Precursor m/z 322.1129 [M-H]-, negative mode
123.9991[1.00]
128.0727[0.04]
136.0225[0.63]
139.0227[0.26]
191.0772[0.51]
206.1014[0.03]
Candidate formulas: C16H21NO4S (+3.2 ppm), C9H16ClF2N9 (+5.1 ppm), C15H24Cl2FNO (-5.3 ppm), C11H22ClN5O2S (+5.9 ppm), C9H15F6N5O (+6.5 ppm); 43 CHNOPSFCl formulas within 10 ppm
Q: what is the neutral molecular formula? C16H21NO4S
Which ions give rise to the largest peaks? 191.0772 C11H13NS-; 139.0227 C7H7OS-; 123.9991 C6H4OS-
Report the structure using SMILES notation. CSc1ccc(OC(C)C(=O)N2CCCC(C(=O)O)C2)cc1
MS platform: Bruker timsTOF Pro 2
Energy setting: 40 eV
Collision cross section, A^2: 188.6
